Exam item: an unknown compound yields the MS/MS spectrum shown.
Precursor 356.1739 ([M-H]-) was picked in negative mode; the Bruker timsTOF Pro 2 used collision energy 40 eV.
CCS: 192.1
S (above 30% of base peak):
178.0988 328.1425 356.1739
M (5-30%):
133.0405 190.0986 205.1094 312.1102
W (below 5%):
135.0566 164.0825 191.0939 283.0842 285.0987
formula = C18H23N5O3
smiles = CCOc1cc(C(=O)N2CCC(c3cc(O)nc(N(C)C)n3)C2)ccn1
name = 2-(dimethylamino)-6-[1-(2-ethoxypyridine-4-carbonyl)pyrrolidin-3-yl]pyrimidin-4-ol
